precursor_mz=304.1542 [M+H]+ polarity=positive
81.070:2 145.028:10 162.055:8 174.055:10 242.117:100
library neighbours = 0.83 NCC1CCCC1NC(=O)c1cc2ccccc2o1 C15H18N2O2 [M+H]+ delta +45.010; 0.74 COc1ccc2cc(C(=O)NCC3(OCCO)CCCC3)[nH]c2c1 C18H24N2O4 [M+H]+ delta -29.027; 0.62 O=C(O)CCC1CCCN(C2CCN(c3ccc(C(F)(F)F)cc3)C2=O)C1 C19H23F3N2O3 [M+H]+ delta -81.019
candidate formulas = C17H21NO4 (-0.4 ppm), C8H23FN5O4P (-0.8 ppm), C12H21F4NO3 (+3.9 ppm), C18H17N5 (-4.9 ppm); 14 CHNOPSFCl formulas within 5 ppm
formula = C17H21NO4
smiles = O=C(NCC1(OCCO)CCCC1)c1cc2ccccc2o1
instrument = Orbitrap ID-X
collision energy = NCE 20%
